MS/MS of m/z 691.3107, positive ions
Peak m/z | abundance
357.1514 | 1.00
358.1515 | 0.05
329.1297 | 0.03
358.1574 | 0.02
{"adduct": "[2M+Na]+", "neutral_mass": "334.1617", "formula": "C14H21F3N4O2", "precursor_ion": "C28H42F6N8NaO4+", "rdbe": "5", "instrument": "Bruker timsTOF Pro 2", "collision_energy": "20/40/60 eV combined", "ccs": "237.2"}
